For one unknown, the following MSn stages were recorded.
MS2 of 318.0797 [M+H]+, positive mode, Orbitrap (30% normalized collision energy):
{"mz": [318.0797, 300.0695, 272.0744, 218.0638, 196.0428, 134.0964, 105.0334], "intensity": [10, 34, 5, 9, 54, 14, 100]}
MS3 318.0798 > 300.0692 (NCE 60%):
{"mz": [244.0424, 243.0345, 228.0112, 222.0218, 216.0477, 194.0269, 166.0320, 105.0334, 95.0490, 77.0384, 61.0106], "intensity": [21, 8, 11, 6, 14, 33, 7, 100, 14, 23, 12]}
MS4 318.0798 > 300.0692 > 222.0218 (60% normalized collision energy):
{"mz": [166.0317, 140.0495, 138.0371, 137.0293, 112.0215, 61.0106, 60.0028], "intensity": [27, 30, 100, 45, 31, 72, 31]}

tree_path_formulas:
C16H16NO4S+ -(H2O)-> C16H14NO3S+ -(C6H6)-> C10H8NO3S+
Q: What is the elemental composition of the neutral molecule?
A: C16H15NO4S
Q: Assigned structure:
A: O=C(O)CC1CC(C(=O)c2ccccc2)=C2SCCN2C1=O
